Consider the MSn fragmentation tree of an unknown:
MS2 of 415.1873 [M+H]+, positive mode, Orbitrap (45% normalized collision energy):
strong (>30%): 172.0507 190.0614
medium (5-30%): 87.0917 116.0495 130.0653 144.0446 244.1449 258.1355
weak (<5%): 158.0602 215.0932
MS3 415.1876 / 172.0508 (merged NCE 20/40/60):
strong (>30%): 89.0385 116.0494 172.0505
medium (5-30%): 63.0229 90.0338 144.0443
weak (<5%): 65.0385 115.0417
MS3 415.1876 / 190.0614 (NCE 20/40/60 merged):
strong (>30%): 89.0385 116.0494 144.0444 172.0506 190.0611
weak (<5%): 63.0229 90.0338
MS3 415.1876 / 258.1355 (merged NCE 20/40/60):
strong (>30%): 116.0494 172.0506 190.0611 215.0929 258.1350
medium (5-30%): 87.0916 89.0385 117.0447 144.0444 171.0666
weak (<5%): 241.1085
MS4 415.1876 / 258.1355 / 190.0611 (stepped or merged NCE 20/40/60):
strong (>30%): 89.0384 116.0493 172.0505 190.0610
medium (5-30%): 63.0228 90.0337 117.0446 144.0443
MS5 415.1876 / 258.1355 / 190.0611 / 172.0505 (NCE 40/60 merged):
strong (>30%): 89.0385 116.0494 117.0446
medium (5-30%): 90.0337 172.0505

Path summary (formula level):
C23H23N6O2+, minus C14H17N3O gives C9H6N3O+
C23H23N6O2+, minus C14H15N3 gives C9H8N3O2+
C23H23N6O2+, minus C10H7NO gives C13H16N5O+
Suggest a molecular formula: C23H22N6O2. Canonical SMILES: c1(-c2cc(C(=O)N3CCN(C(=O)Cc4c[nH]c5ccccc45)CC3)[nH]n2)ccncc1. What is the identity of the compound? 2-(1H-INDOL-3-YL)-1-{4-[5-(PYRIDIN-4-YL)-1H-PYRAZOLE-3-CARBONYL]PIPERAZIN-1-YL}ETHAN-1-ONE.
